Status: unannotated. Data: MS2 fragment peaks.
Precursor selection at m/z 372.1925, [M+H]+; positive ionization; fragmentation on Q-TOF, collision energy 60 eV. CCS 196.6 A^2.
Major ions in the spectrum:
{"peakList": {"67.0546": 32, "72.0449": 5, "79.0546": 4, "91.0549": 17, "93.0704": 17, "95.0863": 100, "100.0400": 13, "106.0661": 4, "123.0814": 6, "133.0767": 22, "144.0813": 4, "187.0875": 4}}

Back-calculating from [M+H]+, 372.1925 - 1.0073 yields a neutral mass of 371.1852 Da.
Against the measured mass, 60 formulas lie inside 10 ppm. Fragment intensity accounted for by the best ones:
C13H25N9O2S +0.1 ppm, 100%
C17H26FN3O5 -1.1 ppm, 98%
C20H25N3O4 +1.9 ppm, 100%
C14H26N7O3P +4.7 ppm, 100%
C13H22FN9O3 +6.1 ppm, 100%
Coverage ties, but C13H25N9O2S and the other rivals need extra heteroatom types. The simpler C20H25N3O4 is right (+1.9 ppm; RDBE 10).
Major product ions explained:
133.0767 C8H9N2+, loss of C12H17NO4
123.0814 C8H11O+, loss of C12H15N3O3
100.0400 C4H6NO2+, loss of C16H20N2O2
95.0863 C7H11+, loss of C13H15N3O4
93.0704 C7H9+, loss of C13H17N3O4
91.0549 C7H7+, loss of C13H19N3O4
67.0546 C5H7+, loss of C15H19N3O4
Which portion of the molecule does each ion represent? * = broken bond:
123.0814 *C(=O)C1CCCCCC1*
95.0863 *C1CCCCCC1*
93.0704 *c1ccc(C)cc1
91.0549 *c1ccc(C)cc1
On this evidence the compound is 2-{3-[3-(4-methylphenyl)-1,2,4-oxadiazol-5-yl]propanamido}cycloheptane-1-carboxylic acid (C20H25N3O4), SMILES Cc1ccc(-c2noc(CCC(=O)NC3CCCCCC3C(=O)O)n2)cc1.
